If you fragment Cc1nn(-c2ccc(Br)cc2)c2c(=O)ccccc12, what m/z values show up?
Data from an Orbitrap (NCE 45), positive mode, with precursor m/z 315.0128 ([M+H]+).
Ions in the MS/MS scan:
167.0726 15
172.9593 3
182.9550 7
193.0757 4
195.0676 9
207.0914 25
208.0993 100
219.0677 7
221.0709 4
235.0865 97
236.0943 5
273.9863 9
287.0182 4
315.0129 70
